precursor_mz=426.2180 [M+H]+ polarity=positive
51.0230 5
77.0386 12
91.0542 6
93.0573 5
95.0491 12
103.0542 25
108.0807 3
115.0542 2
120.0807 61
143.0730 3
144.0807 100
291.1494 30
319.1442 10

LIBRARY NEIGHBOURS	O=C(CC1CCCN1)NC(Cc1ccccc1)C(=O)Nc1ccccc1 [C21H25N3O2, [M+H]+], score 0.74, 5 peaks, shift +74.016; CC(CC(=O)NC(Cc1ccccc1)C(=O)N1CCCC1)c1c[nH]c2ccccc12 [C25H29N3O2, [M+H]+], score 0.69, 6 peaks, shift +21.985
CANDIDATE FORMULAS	C12H28F5N9S (-0.3 ppm), C27H27N3O2 (+0.9 ppm), C19H37ClFN3S2 (+1.4 ppm), C14H29ClF5N7 (+3.3 ppm), C21H29F2N3O4 (-4.4 ppm); 49 CHNOPSFCl formulas within 5 ppm
FORMULA	C27H27N3O2
FRAGMENTS	291.1494 C19H19N2O+, 144.0807 C10H10N+, 120.0807 C8H10N+, 103.0542 C8H7+, 77.0386 C6H5+
DIAGNOSTIC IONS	120.0807 = phenylalanine immonium, 91.0542 = benzyl/tropylium, 77.0386 = phenyl
CLASS	Organic acids and derivatives > Carboxylic acids and derivatives > Amino acids, peptides, and analogues
SMILES	Cc1[nH]c2ccccc2c1CC(=O)NC(Cc1ccccc1)C(=O)N(C)c1ccccc1
NAME	pf74
INSTRUMENT	Orbitrap ID-X, MSn scans merged into one pseudo-MS2
COLLISION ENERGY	NCE 15/20/40/60 merged
